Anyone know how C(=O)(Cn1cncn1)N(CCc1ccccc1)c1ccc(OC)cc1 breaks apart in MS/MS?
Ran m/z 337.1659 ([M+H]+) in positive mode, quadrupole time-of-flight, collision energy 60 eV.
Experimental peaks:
**moderate** 91.055 [C7H7+]	115.055	117.058 [C8H7N+]	118.066 [C8H8N+]
**major** 77.040 [C6H5+]	79.055 [C6H7+]	93.058 [C6H7N+]	103.055 [C8H7+]	105.071 [C8H9+]	133.053 [C6H5N4+]	136.077 [C8H10NO+]	148.077 [C9H10NO+]
